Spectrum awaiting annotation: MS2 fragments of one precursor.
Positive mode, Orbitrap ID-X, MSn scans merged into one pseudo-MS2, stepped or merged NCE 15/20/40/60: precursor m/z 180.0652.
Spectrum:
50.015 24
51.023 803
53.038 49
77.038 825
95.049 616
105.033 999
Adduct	[M+H]+
Formula	C9H9NO3
Smiles	O=C(O)CNC(=O)c1ccccc1
Name	Hippuric acid
Main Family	Hominidae
